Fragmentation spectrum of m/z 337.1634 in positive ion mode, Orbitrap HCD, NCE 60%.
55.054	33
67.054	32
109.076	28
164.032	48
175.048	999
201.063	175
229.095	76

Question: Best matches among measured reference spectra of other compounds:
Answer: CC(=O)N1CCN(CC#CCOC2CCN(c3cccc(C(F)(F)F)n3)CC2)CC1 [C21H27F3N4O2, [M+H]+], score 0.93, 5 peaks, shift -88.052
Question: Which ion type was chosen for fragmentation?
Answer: [M+H]+
Question: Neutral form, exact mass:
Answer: 336.1562
Question: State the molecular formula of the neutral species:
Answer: C17H19F3N4
Question: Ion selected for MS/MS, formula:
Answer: C17H20F3N4+
Question: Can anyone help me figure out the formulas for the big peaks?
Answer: 229.095 C11H12F3N2+; 201.063 C9H8F3N2+; 175.048 C7H6F3N2+
Question: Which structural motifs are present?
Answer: pyridine, piperidine, trifluoromethyl
Question: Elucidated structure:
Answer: CN(c1ccccn1)C1CCN(c2ccc(C(F)(F)F)cn2)CC1
